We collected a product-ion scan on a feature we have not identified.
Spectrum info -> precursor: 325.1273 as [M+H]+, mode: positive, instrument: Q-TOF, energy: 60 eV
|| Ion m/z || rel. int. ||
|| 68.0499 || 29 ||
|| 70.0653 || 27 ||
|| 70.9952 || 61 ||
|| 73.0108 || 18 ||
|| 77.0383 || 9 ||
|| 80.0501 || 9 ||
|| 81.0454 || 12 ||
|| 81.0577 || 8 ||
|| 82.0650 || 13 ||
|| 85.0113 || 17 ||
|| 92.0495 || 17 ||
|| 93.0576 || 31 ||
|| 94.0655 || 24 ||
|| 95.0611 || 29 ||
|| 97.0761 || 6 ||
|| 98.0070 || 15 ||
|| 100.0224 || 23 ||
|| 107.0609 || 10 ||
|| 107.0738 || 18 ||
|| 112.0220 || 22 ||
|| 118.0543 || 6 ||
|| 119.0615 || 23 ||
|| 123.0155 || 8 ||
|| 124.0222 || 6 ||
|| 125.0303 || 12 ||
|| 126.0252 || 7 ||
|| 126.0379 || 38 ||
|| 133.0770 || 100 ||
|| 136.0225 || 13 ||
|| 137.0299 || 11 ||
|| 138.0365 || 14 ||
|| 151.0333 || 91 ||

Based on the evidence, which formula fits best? C13H20N6S2. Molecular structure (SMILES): CC(C)n1c(N)nnc1SCc1csc(N(C)C2CC2)n1.
